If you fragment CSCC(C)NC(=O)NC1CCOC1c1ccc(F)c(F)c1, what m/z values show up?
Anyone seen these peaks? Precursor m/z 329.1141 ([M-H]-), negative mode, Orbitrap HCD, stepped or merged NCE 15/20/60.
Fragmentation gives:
strong (>30%): 41.998 46.996 59.025 113.020 147.060 281.112 329.116
medium (5-30%): 240.085
